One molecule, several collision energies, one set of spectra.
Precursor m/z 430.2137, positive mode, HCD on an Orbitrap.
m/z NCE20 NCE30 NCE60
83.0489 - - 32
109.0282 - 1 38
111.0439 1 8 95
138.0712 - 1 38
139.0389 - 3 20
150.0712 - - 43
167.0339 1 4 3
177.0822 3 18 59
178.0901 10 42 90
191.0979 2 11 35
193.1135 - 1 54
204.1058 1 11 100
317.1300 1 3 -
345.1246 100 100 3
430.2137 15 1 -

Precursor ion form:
[M+H]+
Q: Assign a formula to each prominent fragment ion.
345.1246 C18H18FN2O4+; 193.1135 C11H14FN2+; 191.0979 C11H12FN2+; 178.0901 C10H11FN2+; 177.0822 C10H10FN2+; 150.0712 C9H9FN+; 139.0389 C7H7O3+; 138.0712 C8H9FN+
Anyone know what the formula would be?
C23H28FN3O4
Best-matching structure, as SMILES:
O=C(COc1coc(CN2CCN(c3ccccc3F)CC2)cc1=O)NC1CCCC1
